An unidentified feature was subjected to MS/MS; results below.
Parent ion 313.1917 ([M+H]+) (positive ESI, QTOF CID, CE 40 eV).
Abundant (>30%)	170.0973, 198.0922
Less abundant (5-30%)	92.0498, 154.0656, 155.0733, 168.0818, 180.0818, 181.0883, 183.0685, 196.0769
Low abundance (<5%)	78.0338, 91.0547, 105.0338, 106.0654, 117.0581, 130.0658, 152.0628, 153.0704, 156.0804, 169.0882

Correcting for [M+H]+, the parent compound comes out at 313.1917 - 1.0073 = 312.1844 Da.
Note: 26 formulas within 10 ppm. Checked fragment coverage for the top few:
C10H26FN6O2P +1.7 ppm, 76%
C19H24N2O2 +2.1 ppm, 100%
C9H22F2N8O2 +3.3 ppm, 73%
C11H28N4O4S +4.2 ppm, 84%
C12H21FN8O +7.0 ppm, 73%
Fragment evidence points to C19H24N2O2; deviation +2.1 ppm, 9 rings plus double bonds.
Annotated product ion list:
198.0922 C13H12NO+, loss of C6H13NO
196.0769 C13H10NO+, loss of C6H15NO
183.0685 C12H9NO+, loss of C7H16NO
180.0818 C13H10N+, loss of C6H15NO2
170.0973 C12H12N+, loss of C7H13NO2
154.0656 C11H8N+, loss of C8H17NO2
92.0498 C6H6N+, loss of C13H19NO2
The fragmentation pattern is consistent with OC1CCCCC1NCc1cccc(OCc2ccccn2)c1, formula C19H24N2O2.
